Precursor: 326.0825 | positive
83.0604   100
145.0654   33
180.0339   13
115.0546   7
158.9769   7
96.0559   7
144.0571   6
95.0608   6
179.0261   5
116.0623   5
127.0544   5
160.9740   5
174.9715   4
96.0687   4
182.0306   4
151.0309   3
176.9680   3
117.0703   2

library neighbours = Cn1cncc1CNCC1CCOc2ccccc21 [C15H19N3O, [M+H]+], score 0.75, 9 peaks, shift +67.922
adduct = [M+H]+
formula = C15H17Cl2N3O
rdbe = 8
smiles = Cn1cncc1CNC1CCCOc2c1ccc(Cl)c2Cl
instrument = Bruker timsTOF Pro 2
collision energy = 60 eV
ccs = 164.3
